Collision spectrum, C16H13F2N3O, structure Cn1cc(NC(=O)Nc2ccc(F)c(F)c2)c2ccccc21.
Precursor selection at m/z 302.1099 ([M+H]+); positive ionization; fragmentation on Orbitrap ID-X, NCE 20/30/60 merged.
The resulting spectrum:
mz = [79.0543, 106.0654, 110.0403, 120.0811, 130.0462, 131.0733, 132.0686, 145.0761, 147.0916, 173.0710, 302.1095]
relInt = [6, 20, 7, 12, 68, 5, 38, 43, 100, 27, 22]
